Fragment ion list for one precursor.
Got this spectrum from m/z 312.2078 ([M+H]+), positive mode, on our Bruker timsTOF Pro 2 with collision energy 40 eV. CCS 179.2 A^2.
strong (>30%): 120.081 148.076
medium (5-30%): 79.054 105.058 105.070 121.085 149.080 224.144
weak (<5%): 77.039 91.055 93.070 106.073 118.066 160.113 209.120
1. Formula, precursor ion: C19H26N3O+
2. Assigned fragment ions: 148.076 C9H10NO+, 120.081 C8H10N+, 105.070 C8H9+
3. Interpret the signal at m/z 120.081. C8H10N+
4. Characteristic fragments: 91.055 = benzyl/tropylium, 77.039 = phenyl
5. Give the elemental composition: C19H25N3O
6. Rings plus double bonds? 9
7. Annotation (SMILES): CN(C)Cc1ccccc1CNC(=O)c1cccc(N(C)C)c1
